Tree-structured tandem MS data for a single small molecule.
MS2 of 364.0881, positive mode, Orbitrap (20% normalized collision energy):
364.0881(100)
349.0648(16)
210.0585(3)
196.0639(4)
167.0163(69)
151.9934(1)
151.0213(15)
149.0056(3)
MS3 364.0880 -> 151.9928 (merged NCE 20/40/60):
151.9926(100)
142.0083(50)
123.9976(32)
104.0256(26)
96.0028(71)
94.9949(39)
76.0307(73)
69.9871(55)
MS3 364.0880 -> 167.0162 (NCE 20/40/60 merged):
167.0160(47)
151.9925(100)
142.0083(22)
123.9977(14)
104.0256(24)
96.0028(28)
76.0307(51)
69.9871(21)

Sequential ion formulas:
C17H19ClN3O2S+ -(C9H12ClN3)-> C8H7O2S+
adduct: [M+H]+
formula: C17H18ClN3O2S
smiles: c1ccc([S+](C)[O-])cc1C(=O)N1CCN(c2ccc(Cl)cn2)CC1
